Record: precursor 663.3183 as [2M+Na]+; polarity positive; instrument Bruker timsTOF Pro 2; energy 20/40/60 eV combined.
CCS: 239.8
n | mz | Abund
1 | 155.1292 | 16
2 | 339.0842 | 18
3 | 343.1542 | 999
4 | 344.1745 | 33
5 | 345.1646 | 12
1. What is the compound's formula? C16H21FN4O2
2. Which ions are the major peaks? 343.1542 C16H21FN4NaO2+
3. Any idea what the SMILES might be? COCc1nc2n(n1)CC(NCc1cccc(OC)c1F)CC2
